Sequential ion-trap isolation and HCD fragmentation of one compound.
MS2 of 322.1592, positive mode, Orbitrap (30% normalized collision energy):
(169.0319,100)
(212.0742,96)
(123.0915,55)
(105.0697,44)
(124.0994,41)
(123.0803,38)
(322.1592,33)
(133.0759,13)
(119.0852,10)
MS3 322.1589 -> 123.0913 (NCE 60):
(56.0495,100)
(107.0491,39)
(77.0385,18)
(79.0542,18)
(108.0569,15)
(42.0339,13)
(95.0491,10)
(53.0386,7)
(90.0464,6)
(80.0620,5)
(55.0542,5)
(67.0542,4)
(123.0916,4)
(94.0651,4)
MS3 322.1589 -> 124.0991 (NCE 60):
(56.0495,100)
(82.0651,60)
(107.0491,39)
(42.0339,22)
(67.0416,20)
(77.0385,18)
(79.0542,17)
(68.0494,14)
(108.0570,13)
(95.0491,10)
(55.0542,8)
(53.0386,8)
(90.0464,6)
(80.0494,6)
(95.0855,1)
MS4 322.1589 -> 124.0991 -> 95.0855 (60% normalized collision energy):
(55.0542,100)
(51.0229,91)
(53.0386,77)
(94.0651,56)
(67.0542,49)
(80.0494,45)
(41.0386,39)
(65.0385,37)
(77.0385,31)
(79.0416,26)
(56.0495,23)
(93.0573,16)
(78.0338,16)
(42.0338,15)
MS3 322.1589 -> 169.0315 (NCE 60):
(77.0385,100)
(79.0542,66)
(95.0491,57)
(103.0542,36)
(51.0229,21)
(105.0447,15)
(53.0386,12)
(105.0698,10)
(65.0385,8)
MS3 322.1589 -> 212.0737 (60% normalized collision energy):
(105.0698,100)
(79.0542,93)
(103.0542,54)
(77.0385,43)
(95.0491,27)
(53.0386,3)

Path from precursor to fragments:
C16H24N3O2S+ -(C9H13NO2S)-> C7H11N2+
C16H24N3O2S+ -(C9H12NO2S)-> C7H12N2+ -(HN2)-> C7H11+
C16H24N3O2S+ -(C8H15N3)-> C8H9O2S+
C16H24N3O2S+ -(C6H10N2)-> C10H14NO2S+
1. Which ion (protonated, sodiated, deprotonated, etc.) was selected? [M+H]+
2. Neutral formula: C16H23N3O2S
3. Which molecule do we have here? N,2,5-trimethyl-N-[(1,3,5-trimethyl-1H-pyrazol-4-yl)methyl]benzenesulfonamide
4. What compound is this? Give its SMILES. Cc1ccc(C)c(S(=O)(=O)N(C)Cc2c(C)nn(C)c2C)c1
